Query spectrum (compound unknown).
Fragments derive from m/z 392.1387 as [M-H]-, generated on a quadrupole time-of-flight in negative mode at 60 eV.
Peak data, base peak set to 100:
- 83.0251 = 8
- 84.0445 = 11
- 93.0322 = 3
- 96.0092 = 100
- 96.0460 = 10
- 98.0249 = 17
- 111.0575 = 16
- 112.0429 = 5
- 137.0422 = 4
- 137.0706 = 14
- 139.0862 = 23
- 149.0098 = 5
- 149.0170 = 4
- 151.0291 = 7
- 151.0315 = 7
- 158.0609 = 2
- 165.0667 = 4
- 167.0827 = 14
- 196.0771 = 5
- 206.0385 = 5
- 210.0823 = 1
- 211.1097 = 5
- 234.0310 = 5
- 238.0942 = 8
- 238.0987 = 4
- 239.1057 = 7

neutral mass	393.1455
precursor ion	C19H23ClN3O4-
fragments	167.0827 C8H11N2O2-, 111.0575 C5H7N2O-, 98.0249 C4H4NO2-, 96.0092 C4H2NO2-, 84.0445 C4H6NO-
formula	C19H24ClN3O4
rdbe	9
groups	amide, lactam, carbamate, benzene ring, pyrrolidine, aryl chloride
smiles	CCOC(=O)N1CCC(NC(=O)C2CC(=O)N(C)C2c2cccc(Cl)c2)C1
name	ethyl 3-[2-(3-chlorophenyl)-1-methyl-5-oxopyrrolidine-3-amido]pyrrolidine-1-carboxylate
